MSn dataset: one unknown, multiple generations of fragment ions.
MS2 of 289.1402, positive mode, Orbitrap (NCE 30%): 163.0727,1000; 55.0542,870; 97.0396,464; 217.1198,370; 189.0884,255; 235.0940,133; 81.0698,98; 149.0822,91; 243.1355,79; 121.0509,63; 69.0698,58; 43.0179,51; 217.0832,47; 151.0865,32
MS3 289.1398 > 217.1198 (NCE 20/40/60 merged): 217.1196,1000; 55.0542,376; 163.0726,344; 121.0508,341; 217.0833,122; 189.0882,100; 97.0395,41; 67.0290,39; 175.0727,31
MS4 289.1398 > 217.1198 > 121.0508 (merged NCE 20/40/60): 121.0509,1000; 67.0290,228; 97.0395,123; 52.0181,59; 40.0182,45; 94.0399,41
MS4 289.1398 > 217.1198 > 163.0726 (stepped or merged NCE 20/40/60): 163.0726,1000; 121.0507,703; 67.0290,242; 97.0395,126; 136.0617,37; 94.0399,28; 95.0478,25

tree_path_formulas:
C13H17N6O2+ -(C3H4O2)-> C10H13N6+ -(C5H8N2)-> C5H5N4+
C13H17N6O2+ -(C3H4O2)-> C10H13N6+ -(C4H6)-> C6H7N6+
{"adduct": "[M+H]+", "formula": "C13H16N6O2", "smiles": "CC(OCC1CC1)C(=O)Nc1ncnn1-c1ncccn1"}
